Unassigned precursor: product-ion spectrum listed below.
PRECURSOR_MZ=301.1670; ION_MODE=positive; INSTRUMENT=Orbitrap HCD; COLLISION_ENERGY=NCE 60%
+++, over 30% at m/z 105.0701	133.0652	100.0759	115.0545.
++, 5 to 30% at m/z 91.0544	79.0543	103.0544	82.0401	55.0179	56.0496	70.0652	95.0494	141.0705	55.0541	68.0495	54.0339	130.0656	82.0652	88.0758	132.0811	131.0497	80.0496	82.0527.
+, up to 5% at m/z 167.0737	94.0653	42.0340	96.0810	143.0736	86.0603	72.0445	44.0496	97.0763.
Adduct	[M+H]+
Formula	C16H20N4O2
Groups	alcohol, tertiary amine, benzene ring, morpholine
Smiles	n1nn(C2Cc3ccccc3C2O)cc1CN1CCOCC1
